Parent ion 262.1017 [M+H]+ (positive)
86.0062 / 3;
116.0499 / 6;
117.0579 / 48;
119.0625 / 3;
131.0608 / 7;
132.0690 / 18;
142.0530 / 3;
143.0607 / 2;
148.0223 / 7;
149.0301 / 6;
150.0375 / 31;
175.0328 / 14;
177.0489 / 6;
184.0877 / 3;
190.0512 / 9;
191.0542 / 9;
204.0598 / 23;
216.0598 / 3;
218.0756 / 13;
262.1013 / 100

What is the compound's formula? C13H15N3OS
What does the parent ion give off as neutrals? C4H9NO (morpholine) to 175.0328
rdbe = 8
Report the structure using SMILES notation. Cc1ncccc1-c1csc(N2CCOCC2)n1
MS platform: Bruker timsTOF Pro 2
Energy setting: 40 eV
CCS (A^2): 160.8
